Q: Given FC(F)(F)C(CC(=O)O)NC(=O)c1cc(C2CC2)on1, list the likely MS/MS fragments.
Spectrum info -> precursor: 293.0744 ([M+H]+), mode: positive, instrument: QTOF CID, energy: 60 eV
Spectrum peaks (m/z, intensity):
strong (>30%): 95.011 [C3H2F3+] 136.040
medium (5-30%): 68.996 [C3HO2+] 69.035 78.048 123.006 [C4H2F3O+]
weak (<5%): 154.050
Collision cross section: 172.7
